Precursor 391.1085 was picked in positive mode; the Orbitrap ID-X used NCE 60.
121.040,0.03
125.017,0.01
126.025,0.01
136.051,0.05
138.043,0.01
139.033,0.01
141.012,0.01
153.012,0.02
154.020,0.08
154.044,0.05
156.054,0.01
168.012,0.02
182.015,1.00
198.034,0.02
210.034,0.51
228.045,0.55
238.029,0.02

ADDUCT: [M+H]+
FORMULA: C17H18N4O5S
GROUPS: amide, lactam, methoxy, thioether, benzene ring
SMILES: COc1ccc(NC(=O)Cn2ncc3c(c2=O)N(C)C(=O)CS3)c(OC)c1
